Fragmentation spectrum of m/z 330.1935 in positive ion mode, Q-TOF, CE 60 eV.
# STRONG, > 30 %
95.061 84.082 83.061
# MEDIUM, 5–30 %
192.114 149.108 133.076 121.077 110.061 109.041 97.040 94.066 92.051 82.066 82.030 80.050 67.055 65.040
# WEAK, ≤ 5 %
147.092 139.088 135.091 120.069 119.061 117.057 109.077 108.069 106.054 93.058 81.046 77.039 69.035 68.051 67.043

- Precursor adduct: [M+H]+
- Precursor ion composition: C17H24N5O2+
- Which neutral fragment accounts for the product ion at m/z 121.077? C10H15N3O2
- Predicted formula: C17H23N5O2
- Sum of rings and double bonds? 9
- Elucidated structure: Cc1cnn(C2CCCN(C(=O)Nc3c(C)noc3C3CC3)C2)c1
